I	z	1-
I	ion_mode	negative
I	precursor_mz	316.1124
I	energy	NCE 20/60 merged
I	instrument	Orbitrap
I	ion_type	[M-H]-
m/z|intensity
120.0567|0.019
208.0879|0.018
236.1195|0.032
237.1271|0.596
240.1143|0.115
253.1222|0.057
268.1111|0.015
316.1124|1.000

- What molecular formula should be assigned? C16H19N3O2S
- Main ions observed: 237.1271 C15H15N3-; 236.1195 C15H14N3-
- Resolved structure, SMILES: c1(C2CC2)nc(CC)cc(Nc2ccc(S(C)(=O)=O)cc2)n1
